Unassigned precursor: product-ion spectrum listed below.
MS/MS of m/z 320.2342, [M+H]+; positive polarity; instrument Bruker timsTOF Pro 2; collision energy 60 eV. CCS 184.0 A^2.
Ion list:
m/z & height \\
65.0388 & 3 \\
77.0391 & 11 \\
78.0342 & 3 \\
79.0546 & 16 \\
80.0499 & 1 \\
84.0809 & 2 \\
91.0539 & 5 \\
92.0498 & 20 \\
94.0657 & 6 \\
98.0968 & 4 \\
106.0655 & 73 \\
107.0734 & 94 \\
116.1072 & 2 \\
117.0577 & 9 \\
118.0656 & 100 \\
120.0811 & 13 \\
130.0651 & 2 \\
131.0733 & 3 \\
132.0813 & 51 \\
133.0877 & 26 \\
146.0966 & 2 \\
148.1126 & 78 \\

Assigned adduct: [M+H]+. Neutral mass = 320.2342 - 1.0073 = 319.2269 Da.
formula_candidates=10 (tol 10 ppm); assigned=C18H29N3O2; error=+3.0 ppm; rdbe=6
How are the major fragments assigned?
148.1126 C10H14N+, loss of C8H16N2O2
133.0877 C9H11N+, loss of C9H19N2O2
132.0813 C9H10N+, loss of C9H20N2O2
118.0656 C8H8N+, loss of C10H22N2O2
107.0734 C7H9N+, loss of C11H21N2O2
106.0655 C7H8N+, loss of C11H22N2O2
92.0498 C6H6N+, loss of C12H24N2O2
Which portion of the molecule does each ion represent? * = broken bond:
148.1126 *C(c1ncccc1C)C(C)C
107.0734 *C(*)c1ncccc1C
106.0655 *C(*)c1ncccc1C
92.0498 *c1ncccc1C
Compound: Cc1cccnc1C(NCC(=O)N1CC(C)OC(C)C1)C(C)C; Formula: C18H29N3O2
